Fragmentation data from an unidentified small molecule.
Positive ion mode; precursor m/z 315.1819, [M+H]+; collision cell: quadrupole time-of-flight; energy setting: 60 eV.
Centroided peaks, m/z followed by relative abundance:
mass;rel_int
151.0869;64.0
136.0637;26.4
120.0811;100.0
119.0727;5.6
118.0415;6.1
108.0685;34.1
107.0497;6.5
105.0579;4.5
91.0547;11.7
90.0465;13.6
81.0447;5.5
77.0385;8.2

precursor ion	C17H23N4O2+
formula	C17H22N4O2
rdbe	9
smiles	CNC(=O)c1ccc(CNC(=O)c2cc(C(C)C)n(C)n2)cc1
